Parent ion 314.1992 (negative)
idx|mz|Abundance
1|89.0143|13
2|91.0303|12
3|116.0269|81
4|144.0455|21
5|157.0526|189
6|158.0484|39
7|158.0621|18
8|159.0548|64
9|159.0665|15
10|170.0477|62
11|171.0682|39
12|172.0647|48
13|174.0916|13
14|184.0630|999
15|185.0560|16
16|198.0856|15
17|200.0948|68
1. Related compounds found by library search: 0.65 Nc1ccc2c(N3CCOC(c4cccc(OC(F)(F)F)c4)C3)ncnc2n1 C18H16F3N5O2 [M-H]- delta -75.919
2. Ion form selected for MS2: [M-H]-
3. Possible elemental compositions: C17H25N5O (+1.8 ppm), C11H27F2N5O3 (-5.5 ppm), C16H29NO5 (+6.0 ppm); 10 CHNOPSFCl formulas within 10 ppm
4. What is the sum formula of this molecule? C17H25N5O
5. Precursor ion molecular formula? C17H24N5O-
6. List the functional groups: methoxy; pyridine; pyrimidine
7. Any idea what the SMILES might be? CCC1(CC)C(OC)CC1N(C)c1ncnc2nc(N)ccc12
8. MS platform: Bruker timsTOF Pro 2
9. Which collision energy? 60 eV
10. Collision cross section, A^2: 181.1
